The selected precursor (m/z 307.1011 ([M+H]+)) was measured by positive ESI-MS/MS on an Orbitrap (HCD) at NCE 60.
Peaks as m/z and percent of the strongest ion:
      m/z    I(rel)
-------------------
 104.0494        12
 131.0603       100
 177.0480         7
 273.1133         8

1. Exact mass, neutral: 306.0939
2. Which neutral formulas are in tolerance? C17H14N4S (-0.3 ppm), C15H16FN2O2P (+1.6 ppm), C10H17F3O7 (+3.9 ppm), C8H14F4N4O4 (-4.2 ppm), C6H17ClF2N8S (-5.0 ppm); 27 CHNOPSFCl formulas within 5 ppm
3. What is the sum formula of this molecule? C17H14N4S
4. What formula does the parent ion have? C17H15N4S+
5. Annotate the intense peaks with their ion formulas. 177.0480 C9H9N2S+, 131.0603 C8H7N2+
6. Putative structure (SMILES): Cc1nc(SCc2nc3ccccc3[nH]2)c2ccccc2n1
